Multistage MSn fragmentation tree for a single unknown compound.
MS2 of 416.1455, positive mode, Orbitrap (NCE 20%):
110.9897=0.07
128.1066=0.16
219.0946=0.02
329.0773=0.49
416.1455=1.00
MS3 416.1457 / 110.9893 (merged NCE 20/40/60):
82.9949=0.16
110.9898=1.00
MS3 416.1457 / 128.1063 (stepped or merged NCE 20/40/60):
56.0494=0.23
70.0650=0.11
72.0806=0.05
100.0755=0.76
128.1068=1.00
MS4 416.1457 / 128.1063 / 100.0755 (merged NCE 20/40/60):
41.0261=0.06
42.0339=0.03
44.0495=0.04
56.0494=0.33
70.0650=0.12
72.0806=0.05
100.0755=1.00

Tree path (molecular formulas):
C21H26N3O2S2+, minus C16H23N3OS gives C5H3OS+
C21H26N3O2S2+, minus C14H12N2OS2 gives C7H14NO+, minus C2H4 gives C5H10NO+
1. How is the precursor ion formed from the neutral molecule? [M+H]+
2. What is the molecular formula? C21H25N3O2S2
3. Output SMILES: CCc1ccc2nc(N(CCCN3CCOCC3)C(=O)c3cccs3)sc2c1
